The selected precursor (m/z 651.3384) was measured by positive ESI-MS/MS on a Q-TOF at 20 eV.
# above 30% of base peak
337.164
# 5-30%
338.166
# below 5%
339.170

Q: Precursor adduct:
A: [2M+Na]+
Q: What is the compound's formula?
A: C17H22N4O2
Q: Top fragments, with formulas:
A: 337.164 C17H22N4NaO2+
